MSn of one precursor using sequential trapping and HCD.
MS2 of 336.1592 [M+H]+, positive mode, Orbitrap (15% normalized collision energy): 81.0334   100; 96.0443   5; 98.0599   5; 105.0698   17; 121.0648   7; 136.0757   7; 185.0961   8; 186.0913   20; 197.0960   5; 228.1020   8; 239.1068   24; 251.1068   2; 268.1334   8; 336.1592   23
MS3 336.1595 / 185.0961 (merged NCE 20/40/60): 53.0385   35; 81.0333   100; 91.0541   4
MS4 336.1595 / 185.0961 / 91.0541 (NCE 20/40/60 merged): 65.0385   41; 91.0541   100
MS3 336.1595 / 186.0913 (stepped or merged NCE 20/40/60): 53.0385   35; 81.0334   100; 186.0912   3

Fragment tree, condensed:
C21H22NO3+, minus C8H9NO2 gives C13H13O+, minus C6H6O gives C7H7+
Question: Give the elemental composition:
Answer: C21H21NO3
Question: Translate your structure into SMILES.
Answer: Cc1ccc(O)c(C(CC(=O)NCc2ccco2)c2ccccc2)c1
